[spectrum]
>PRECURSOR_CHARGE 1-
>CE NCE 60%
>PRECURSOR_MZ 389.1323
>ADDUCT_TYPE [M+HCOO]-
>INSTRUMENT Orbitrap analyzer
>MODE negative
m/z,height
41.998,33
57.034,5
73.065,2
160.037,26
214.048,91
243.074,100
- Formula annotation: C16H19F3N2O3
- Assigned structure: CC(C)(C)OC(=O)N1CC(C(=O)Nc2cccc(C(F)(F)F)c2)C1
